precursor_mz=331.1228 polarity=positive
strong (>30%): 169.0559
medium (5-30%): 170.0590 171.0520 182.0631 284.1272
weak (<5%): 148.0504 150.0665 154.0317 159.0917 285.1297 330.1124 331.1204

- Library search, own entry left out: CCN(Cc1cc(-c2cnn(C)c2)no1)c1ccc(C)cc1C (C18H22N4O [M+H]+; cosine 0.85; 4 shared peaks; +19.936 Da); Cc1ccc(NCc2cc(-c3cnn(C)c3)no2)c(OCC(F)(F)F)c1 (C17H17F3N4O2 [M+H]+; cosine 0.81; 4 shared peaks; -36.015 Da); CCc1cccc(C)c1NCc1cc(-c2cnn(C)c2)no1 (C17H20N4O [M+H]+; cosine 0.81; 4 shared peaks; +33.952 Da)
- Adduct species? [M+H]+
- Best-fit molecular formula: C16H18N4O2S
- Neutral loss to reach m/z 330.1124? H
- Annotation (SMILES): COc1cc(SC)ccc1NCc1cc(-c2cnn(C)c2)no1
- Proper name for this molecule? 2-methoxy-N-{[3-(1-methyl-1H-pyrazol-4-yl)-1,2-oxazol-5-yl]methyl}-4-(methylsulfanyl)aniline
- Instrument: Bruker timsTOF Pro 2
- Collision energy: 20 eV
- CCS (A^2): 185.8
